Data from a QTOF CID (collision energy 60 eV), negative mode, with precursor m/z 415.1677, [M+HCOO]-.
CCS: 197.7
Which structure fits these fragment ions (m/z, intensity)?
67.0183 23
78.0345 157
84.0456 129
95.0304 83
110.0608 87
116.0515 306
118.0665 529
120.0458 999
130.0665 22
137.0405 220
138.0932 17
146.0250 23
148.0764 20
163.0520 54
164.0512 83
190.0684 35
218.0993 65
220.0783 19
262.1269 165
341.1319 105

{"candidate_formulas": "C21H23FN2O3 (+0.6 ppm), C23H27ClO2 (-1.2 ppm), C14H20F2N8O2 (+4.8 ppm); 74 CHNOPSFCl formulas within 10 ppm", "formula": "C21H23FN2O3", "fragments": "341.1319 C19H18FN2O3-, 262.1269 C15H17FNO2-, 137.0405 C8H6FO-, 120.0458 C7H6NO-, 118.0665 C8H8N-, 110.0608 C6H8NO-, 84.0456 C4H6NO-, 78.0345 C5H4N-", "smiles": "Fc1ccc(C2CC(NC(=O)C3CCOC3c3cccnc3)CCO2)cc1"}
